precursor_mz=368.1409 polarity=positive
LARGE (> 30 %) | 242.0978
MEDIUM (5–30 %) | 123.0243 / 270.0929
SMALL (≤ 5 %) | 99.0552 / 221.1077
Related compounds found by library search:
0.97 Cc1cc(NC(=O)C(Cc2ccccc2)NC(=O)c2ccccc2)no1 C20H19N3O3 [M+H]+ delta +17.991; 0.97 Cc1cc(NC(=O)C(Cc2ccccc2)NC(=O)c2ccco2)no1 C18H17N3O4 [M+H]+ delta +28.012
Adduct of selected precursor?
[M+H]+
Neutral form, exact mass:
367.1332
Formulas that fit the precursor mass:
C20H18FN3O3 (+1.1 ppm), C12H19F6N3O3 (+1.5 ppm), C14H24Cl2FN5O (-1.6 ppm); 45 CHNOPSFCl formulas within 5 ppm
Determine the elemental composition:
C20H18FN3O3
Annotate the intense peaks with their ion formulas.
270.0929 C16H13FNO2+; 242.0978 C15H13FNO+; 123.0243 C7H4FO+; 99.0552 C4H7N2O+
Report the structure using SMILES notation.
Cc1cc(NC(=O)C(Cc2ccccc2)NC(=O)c2ccccc2F)no1
Instrument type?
Orbitrap ID-X
Energy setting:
NCE 20
